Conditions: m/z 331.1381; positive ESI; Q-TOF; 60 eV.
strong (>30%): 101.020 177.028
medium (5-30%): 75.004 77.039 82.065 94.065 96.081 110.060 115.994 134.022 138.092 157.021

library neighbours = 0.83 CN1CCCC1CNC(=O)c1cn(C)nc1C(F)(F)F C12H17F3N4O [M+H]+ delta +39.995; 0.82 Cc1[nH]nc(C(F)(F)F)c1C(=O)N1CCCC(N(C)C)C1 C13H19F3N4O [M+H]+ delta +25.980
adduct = [M+H]+
neutral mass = 330.1304
formula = C14H17F3N4O2
precursor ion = C14H18F3N4O2+
fragments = 177.028 C6H4F3N2O+; 157.021 C6H3F2N2O+; 134.022 C5H3F3N+; 110.060 C6H8NO+; 96.081 C6H10N+; 94.065 C6H8N+; 82.065 C5H8N+; 77.039 C6H5+
smiles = Cc1[nH]nc(C(F)(F)F)c1C(=O)NC1CCC(=O)NC12CCC2
name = 5-methyl-N-{6-oxo-5-azaspiro[3.5]nonan-9-yl}-3-(trifluoromethyl)-1H-pyrazole-4-carboxamide
